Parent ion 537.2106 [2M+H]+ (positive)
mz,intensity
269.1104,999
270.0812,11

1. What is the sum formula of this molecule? C13H14F2N2O2
2. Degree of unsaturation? 7
3. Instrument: Bruker timsTOF Pro 2
4. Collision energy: 20 eV
5. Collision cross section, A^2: 222.4
